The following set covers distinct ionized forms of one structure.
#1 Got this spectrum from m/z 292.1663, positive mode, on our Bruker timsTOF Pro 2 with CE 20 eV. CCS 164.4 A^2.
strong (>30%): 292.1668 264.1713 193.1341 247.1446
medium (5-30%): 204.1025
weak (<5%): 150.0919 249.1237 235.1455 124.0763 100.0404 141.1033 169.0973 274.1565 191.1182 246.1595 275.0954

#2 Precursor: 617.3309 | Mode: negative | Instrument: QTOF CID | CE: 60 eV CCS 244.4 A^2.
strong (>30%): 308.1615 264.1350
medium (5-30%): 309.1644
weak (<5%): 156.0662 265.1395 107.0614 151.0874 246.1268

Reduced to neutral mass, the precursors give 309.1696 from 292.1663 as [M+H-H2O]+; 309.1691 from 617.3309 as [2M-H]-.
Formula: C15H23N3O4
Fragments: from the [2M-H]- precursor, 308.1615 C15H22N3O4-, 264.1350 C13H18N3O3-, 156.0662 C7H10NO3-, 107.0614 C6H7N2-
Smiles: CC1Cc2c(C(=O)NC3(CO)CCOCC3)n[nH]c2C(C)O1
Name: rac-(5R,7S)-N-[4-(hydroxymethyl)oxan-4-yl]-5,7-dimethyl-1H,4H,5H,7H-pyrano[3,4-c]pyrazole-3-carboxamide
